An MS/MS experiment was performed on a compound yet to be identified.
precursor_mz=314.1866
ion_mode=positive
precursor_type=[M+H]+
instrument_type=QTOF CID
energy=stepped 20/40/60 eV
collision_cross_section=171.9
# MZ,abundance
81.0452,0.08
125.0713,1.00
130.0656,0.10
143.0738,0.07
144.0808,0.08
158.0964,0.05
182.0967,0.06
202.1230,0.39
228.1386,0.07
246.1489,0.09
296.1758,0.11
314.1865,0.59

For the [M+H]+ case the neutral comes to 314.1866 - 1.0073 = 313.1793 Da.
A 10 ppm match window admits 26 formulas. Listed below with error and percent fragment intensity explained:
C9H25FN7O2P +0.6 ppm, 52%
C18H23N3O2 +0.9 ppm, 97%
C15H24FN3O3 -2.7 ppm, 51%
C11H20FN9O +5.9 ppm, 87%
On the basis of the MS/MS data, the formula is C18H23N3O2 (+0.9 ppm; 9 rings and double bonds).
Can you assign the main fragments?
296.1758 C18H22N3O+, loss of water (H2O)
246.1489 C15H20NO2+, loss of C3H4N2
202.1230 C13H16NO+, loss of C5H8N2O
144.0808 C10H10N+, loss of C8H14N2O2
130.0656 C9H8N+, loss of C9H16N2O2
125.0713 C6H9N2O+, loss of C12H15NO
81.0452 C4H5N2+, loss of C14H19NO2
The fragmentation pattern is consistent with OC(CN1CC2(CCOCC2)c2ccccc21)Cn1cccn1, formula C18H23N3O2.
